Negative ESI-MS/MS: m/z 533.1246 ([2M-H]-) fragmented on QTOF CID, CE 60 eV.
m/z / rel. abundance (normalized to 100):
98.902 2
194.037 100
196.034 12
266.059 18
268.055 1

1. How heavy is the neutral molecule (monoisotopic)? 267.0662
2. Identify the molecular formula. C13H14ClNO3
3. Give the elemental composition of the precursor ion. C26H27Cl2N2O6-
4. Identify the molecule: 3-{[2-(2-chlorophenyl)cyclopropyl]formamido}propanoic acid
5. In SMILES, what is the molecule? O=C(O)CCNC(=O)C1CC1c1ccccc1Cl
